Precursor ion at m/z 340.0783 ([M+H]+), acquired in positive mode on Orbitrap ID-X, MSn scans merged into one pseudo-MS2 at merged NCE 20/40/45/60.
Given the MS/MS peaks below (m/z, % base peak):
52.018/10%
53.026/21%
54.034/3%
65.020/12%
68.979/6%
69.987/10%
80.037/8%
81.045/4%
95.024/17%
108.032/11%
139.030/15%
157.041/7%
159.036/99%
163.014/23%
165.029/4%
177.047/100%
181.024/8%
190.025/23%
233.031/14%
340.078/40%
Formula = C12H11F2N7OS
Smiles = C(C(F)F)n1ccc(C(=O)Nc2nc(-c3cnn(C)c3)ns2)n1
